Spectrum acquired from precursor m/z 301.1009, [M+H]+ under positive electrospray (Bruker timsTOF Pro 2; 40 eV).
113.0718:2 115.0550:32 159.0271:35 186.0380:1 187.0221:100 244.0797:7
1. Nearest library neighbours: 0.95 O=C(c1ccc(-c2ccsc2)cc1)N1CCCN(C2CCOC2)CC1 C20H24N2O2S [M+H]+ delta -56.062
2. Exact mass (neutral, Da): 300.0932
3. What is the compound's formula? C16H16N2O2S
4. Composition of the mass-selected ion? C16H17N2O2S+
5. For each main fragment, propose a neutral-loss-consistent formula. 244.0797 C14H14NOS+, 187.0221 C11H7OS+, 159.0271 C10H7S+
6. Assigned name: 1-methyl-4-(4-phenylthiophene-3-carbonyl)piperazin-2-one
7. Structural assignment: CN1CCN(C(=O)c2cscc2-c2ccccc2)CC1=O
